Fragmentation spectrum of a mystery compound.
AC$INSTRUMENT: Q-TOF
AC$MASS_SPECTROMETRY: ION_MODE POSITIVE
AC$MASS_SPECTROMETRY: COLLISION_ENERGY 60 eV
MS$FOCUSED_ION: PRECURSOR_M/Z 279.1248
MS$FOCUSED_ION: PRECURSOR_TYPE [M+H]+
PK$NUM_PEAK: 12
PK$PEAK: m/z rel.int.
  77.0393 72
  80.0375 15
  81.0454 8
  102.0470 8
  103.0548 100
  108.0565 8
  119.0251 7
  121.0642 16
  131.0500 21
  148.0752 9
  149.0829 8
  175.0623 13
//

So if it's [M+H]+, the molecule itself is 279.1248 - 1.0073 = 278.1175 Da.
Q: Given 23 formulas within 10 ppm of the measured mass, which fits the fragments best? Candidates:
C13H15FN4O2 -1.4 ppm, 100%
C16H14N4O +2.7 ppm, 100%
C11H14F4N4 +7.4 ppm, 86%
C9H11FN10 +8.3 ppm, 86%
C13H18N4OS -9.4 ppm, 100%
Result: C16H14N4O (+2.7 ppm, RDBE 12). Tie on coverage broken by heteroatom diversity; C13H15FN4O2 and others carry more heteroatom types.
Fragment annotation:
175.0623 C8H7N4O+, loss of C8H8
149.0829 C7H9N4+, loss of C9H6O
148.0752 C9H10NO+, loss of C7H5N3
131.0500 C9H7O+, loss of C7H8N4
103.0548 C8H7+, loss of C8H8N4O
102.0470 C8H6+, loss of C8H9N4O
77.0393 C6H5+, loss of C10H10N4O; phenyl
Cleaved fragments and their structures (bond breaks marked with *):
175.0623 *C(=O)Nc1ccc2nc(C)nn2c1
149.0829 *Nc1ccc2nc(C)nn2c1
148.0752 *NC(=O)c1ccc(C=C)cc1
131.0500 *C(=O)c1ccc(C=C)cc1
Here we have 4-ethenyl-N-{2-methyl-[1,2,4]triazolo[1,5-a]pyridin-6-yl}benzamide, C16H14N4O, whose SMILES is C=Cc1ccc(C(=O)Nc2ccc3nc(C)nn3c2)cc1.
